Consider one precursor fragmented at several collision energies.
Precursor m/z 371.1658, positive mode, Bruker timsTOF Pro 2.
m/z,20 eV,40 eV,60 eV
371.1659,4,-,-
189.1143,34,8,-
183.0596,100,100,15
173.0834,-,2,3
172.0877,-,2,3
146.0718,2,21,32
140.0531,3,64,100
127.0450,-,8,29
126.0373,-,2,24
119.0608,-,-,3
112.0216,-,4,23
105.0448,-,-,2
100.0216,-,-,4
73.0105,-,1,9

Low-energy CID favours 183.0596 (C8H11N2OS+), whereas high-energy CID favours 140.0531 (C7H10NS+).
{"adduct": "[M+H]+", "fragments": "189.1143 C10H13N4+, 183.0596 C8H11N2OS+, 146.0718 C8H8N3+, 140.0531 C7H10NS+, 127.0450 C6H9NS+, 126.0373 C6H8NS+, 112.0216 C5H6NS+", "formula": "C18H22N6OS", "smiles": "Cc1cnc(C(C)CNC(=O)N2CCN(c3ncccc3C#N)CC2)s1"}
